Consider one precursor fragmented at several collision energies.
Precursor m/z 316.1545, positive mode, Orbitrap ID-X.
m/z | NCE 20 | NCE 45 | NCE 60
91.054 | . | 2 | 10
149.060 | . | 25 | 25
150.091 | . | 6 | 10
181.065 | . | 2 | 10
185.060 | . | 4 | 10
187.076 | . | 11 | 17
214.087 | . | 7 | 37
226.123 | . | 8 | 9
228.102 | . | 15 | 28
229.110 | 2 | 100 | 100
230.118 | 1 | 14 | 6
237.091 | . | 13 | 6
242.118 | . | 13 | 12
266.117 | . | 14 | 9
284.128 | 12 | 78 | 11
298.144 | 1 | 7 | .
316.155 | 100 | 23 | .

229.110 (C14H15NO2+) becomes the base peak at high energy, while 316.155 (C18H22NO4+) holds that role at low energy.
Adduct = [M+H]+
Fragments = 284.128 C17H18NO3+; 266.117 C17H16NO2+; 242.118 C15H16NO2+; 237.091 C16H13O2+; 230.118 C14H16NO2+; 229.110 C14H15NO2+; 228.102 C14H14NO2+; 214.087 C13H12NO2+
Formula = C18H21NO4
Class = Alkaloids and derivatives / Cephalotaxus alkaloids
Smiles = C12c3cc4c(cc3CCN3CCCC13C=C(OC)C2O)OCO4
Name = Cephalotaxine
Main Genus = Cephalotaxus
